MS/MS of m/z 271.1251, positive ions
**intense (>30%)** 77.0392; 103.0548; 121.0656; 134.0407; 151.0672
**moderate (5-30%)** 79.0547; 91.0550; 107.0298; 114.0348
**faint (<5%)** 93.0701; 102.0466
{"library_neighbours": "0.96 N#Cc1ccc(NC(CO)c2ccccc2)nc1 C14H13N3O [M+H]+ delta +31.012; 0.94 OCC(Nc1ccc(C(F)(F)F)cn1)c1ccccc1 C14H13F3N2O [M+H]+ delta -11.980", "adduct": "[M+H]+", "neutral_mass": "270.1168", "candidate_formulas": "C16H15FN2O (+3.6 ppm), C12H21ClF2O2 (-7.4 ppm), C9H12F2N8 (+9.3 ppm); 23 CHNOPSFCl formulas within 10 ppm", "formula": "C16H15FN2O", "precursor_ion": "C16H16FN2O+", "fragments": "151.0672 C8H8FN2+; 134.0407 C8H5FN+; 121.0656 C8H9O+; 107.0298 C7H4F+; 79.0547 C6H7+", "smiles": "N#Cc1cc(CNC(CO)c2ccccc2)ccc1F", "instrument": "Bruker timsTOF Pro 2", "collision_energy": "20/40/60 eV combined", "ccs": "166.9"}
